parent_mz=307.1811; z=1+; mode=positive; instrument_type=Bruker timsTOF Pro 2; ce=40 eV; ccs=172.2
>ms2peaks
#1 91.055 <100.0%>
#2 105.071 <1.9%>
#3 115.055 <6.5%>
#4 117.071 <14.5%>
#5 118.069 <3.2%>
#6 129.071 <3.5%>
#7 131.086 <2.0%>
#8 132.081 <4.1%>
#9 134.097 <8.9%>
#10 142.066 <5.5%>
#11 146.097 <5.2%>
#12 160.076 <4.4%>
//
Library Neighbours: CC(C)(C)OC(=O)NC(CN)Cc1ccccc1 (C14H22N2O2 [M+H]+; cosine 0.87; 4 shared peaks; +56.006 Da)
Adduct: [M+H]+
Candidate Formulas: C17H23FN2O2 (-1.7 ppm), C20H22N2O (+2.0 ppm), C9H22N8O4 (-8.4 ppm), C17H26N2OS (-9.0 ppm), C14H27ClN2O3 (+9.2 ppm); 19 CHNOPSFCl formulas within 10 ppm
Formula: C20H22N2O
Precursor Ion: C20H23N2O+
Diagnostic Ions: 91.055 = benzyl/tropylium
Rdbe: 11
Smiles: CC1CN(C(=O)NC2(c3ccccc3)CC2)C1c1ccccc1
Name: 3-methyl-2-phenyl-N-(1-phenylcyclopropyl)azetidine-1-carboxamide
